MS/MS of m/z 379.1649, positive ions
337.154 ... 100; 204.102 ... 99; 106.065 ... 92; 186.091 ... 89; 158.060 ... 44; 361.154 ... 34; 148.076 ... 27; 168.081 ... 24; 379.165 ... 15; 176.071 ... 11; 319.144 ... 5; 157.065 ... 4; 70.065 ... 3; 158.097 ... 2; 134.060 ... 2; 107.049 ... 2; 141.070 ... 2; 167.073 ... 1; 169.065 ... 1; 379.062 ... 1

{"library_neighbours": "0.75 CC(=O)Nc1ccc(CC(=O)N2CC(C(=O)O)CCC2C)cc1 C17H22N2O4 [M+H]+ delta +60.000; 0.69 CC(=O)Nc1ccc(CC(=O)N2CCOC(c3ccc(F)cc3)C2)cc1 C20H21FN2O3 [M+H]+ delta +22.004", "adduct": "[M+H]+", "neutral_mass": "378.1580", "formula": "C22H22N2O4", "fragments": "337.154 C20H21N2O3+; 204.102 C12H14NO2+; 186.091 C12H12NO+; 158.060 C10H8NO+; 106.065 C7H8N+", "smiles": "CC(=O)Nc1ccc(CC(=O)N2CCCC3(C2)OC(=O)c2ccccc23)cc1", "instrument": "Orbitrap ID-X", "collision_energy": "merged NCE 20/30/60"}
